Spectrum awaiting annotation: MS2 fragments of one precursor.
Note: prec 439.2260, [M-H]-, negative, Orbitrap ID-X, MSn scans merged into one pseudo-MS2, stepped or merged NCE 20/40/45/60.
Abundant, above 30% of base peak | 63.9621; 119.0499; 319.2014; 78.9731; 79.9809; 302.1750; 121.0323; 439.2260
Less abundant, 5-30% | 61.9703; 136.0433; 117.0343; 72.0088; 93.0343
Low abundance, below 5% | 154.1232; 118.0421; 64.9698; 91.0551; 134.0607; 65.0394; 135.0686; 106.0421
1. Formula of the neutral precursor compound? C22H36N2O5S
2. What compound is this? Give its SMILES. CCCCS(=O)(=O)NC(Cc1ccc(OCCCCC2CCNCC2)cc1)C(=O)O
3. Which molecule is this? tirofiban
